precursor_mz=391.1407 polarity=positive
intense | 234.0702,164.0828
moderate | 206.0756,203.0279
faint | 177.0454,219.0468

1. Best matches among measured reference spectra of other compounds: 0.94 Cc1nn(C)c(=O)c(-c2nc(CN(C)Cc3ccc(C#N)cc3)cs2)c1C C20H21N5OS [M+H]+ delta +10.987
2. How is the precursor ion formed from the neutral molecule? [M+H]+
3. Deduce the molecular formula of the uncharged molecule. C19H20F2N4OS
4. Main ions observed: 234.0702 C11H12N3OS+, 203.0279 C10H7N2OS+
5. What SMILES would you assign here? Cc1nn(C)c(=O)c(-c2nc(CN(C)Cc3c(F)cccc3F)cs2)c1C
6. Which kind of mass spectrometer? Bruker timsTOF Pro 2
7. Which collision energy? 40 eV
8. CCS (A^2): 186.6
